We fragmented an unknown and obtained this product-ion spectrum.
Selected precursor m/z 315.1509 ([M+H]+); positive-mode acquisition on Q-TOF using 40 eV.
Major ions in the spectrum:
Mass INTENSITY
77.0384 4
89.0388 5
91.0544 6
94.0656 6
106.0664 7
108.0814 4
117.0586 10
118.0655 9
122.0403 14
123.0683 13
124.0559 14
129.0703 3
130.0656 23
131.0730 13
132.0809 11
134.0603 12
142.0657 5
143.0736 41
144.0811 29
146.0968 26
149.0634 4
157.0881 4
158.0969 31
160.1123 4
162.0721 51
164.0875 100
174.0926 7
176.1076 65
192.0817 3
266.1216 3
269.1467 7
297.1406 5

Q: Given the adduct [M+H]+, what is the neutral mass? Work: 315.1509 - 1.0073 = 314.1436 Da.
Taking C18H19FN2O2 from the 38 candidates at 10 ppm (+1.8 ppm error, RDBE 10).
Reading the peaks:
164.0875 C10H11FN+, loss of C8H9NO2
162.0721 C10H9FN+, loss of C8H11NO2
158.0969 C11H12N+, loss of C7H8FNO2
146.0968 C10H12N+, loss of C8H8FNO2
144.0811 C10H10N+, loss of C8H10FNO2
Confirmed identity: 1-(2-fluorophenyl)-3-{[3-(hydroxymethyl)phenyl]amino}piperidin-2-one, C18H19FN2O2, O=C1C(Nc2cccc(CO)c2)CCCN1c1ccccc1F
Caveat: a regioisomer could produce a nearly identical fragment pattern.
